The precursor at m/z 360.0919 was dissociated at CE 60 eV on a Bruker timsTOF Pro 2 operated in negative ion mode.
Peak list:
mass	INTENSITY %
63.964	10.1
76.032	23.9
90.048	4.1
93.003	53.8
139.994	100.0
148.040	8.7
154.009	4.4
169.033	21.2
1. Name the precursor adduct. [M-H]-
2. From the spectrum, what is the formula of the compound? C18H19NO5S
3. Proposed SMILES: CCS(=O)(=O)c1ccc(C(=O)N(CC(=O)O)Cc2ccccc2)cc1
